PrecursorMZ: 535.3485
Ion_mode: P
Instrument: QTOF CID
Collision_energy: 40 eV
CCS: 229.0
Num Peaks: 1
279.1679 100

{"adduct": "[2M+Na]+", "formula": "C13H24N2O3", "fragments": "279.1679 C13H24N2NaO3+"}
